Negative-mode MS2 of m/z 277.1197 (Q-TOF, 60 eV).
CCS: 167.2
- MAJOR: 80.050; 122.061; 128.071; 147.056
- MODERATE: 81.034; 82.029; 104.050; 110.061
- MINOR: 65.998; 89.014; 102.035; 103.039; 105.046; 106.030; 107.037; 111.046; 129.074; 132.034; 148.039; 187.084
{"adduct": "[M-H]-", "formula": "C14H18N2O4", "rdbe": "7", "groups": "carboxylic acid, amide, pyridine", "smiles": "Cc1cc(C)c(C(=O)NC2CCC(C(=O)O)C2)c(=O)[nH]1"}
